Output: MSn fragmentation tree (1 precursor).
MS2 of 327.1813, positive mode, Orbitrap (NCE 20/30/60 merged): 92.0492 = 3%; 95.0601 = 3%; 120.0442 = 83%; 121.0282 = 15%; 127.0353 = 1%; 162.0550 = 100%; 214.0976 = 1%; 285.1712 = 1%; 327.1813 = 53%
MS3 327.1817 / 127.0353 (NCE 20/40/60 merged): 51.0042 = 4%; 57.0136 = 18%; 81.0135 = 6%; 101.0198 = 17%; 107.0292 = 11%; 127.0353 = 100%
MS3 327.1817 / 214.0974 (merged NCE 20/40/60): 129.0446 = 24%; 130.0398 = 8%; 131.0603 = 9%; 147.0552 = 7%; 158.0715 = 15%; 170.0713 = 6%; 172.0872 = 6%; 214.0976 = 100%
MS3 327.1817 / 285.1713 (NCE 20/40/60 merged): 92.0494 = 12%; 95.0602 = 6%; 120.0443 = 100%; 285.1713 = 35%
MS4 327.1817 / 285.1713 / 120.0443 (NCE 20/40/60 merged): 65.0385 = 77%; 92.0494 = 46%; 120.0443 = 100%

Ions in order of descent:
C18H23N4O2+, minus C2H2O gives C16H21N4O+, minus C9H15N3 gives C7H6NO+
Which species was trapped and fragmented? [M+H]+
Molecular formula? C18H22N4O2
Structure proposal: CC(=O)Nc1ccc(C(=O)N2CCCC(c3cnn(C)c3)C2)cc1
